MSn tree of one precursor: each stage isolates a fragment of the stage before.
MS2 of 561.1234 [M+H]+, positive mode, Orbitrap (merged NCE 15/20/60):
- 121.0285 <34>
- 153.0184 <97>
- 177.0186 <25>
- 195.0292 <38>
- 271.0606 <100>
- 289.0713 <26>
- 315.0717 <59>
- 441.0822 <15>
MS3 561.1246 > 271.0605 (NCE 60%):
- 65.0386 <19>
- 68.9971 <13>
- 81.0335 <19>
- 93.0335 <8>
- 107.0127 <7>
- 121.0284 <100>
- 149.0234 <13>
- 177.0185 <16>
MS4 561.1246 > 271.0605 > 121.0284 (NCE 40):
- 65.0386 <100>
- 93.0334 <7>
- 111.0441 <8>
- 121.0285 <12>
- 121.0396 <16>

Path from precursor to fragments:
C26H25O14+ -(C11H14O9)-> C15H11O5+ -(C8H6O3)-> C7H5O2+
Give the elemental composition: C26H24O14
Output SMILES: O=C(OC1C(c2c(O)cc(O)c(C(=O)c3ccc(O)cc3)c2O)OC(CO)C(O)C1O)c1cc(O)c(O)c(O)c1
